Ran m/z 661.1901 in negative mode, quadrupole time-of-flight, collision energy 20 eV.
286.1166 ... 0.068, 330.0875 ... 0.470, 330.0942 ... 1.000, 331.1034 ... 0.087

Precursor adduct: [2M-H]-. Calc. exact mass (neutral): 331.0991. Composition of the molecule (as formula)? C16H17N3O3S.
